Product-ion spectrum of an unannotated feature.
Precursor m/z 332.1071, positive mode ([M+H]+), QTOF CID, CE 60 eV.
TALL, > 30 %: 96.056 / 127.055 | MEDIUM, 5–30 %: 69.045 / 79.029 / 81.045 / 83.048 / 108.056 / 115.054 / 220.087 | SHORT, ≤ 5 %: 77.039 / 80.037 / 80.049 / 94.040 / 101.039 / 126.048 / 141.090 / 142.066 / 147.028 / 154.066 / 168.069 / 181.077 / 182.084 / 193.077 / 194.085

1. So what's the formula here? C16H17N3O3S
2. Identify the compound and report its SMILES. c1ccc2c(S(=O)(=O)Nc3ccn(CCOC)n3)cccc2c1
